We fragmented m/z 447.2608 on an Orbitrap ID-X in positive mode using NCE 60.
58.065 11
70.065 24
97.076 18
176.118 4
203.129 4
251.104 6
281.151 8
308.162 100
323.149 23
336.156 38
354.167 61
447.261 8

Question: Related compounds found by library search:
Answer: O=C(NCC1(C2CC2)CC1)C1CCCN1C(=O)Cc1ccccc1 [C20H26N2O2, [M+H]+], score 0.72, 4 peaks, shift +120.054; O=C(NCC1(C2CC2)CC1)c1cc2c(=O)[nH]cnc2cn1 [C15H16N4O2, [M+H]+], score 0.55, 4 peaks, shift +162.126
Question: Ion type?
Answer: [M+H]+
Question: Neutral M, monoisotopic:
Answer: 446.2543
Question: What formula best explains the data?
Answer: C24H30N8O
Question: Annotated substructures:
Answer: lactam; tertiary amine; pyridine; piperazine; pyrimidine
Question: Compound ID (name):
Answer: Trilaciclib
Question: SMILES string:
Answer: CN1CCN(c2ccc(Nc3ncc4cc5n(c4n3)C3(CCCCC3)CNC5=O)nc2)CC1
